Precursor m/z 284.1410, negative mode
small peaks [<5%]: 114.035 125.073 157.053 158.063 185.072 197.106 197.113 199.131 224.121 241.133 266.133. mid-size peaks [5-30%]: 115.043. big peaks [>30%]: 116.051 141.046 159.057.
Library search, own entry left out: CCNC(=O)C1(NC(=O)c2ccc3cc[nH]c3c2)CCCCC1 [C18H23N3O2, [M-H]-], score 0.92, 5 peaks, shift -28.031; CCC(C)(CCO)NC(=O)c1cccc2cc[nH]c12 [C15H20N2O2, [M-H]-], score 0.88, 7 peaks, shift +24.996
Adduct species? [M-H]-
What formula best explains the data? C16H19N3O2
Interpreted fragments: 159.057 C9H7N2O-; 141.046 C9H5N2-; 116.051 C8H6N-
Annotation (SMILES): CC(C)C1C(=O)NCCN1C(=O)c1cccc2cc[nH]c12
Which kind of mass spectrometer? Bruker timsTOF Pro 2
Collision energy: 40 eV
CCS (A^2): 166.3
